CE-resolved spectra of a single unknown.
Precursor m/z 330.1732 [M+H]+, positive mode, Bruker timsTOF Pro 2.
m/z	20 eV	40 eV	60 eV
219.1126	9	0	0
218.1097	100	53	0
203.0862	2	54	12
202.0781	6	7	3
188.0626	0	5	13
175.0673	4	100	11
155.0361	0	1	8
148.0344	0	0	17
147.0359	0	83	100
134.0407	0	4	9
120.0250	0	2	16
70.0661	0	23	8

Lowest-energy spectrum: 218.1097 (C12H13FN3+) on top. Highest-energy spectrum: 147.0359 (C8H4FN2+) on top.
FRAGMENTS: 218.1097 C12H13FN3+, 188.0626 C10H7FN3+, 175.0673 C10H8FN2+, 147.0359 C8H4FN2+, 120.0250 C7H3FN+, 70.0661 C4H8N+
FORMULA: C17H20FN5O
SMILES: CC(C)c1nc(CN2CCN(c3ccc(C#N)cc3F)CC2)no1
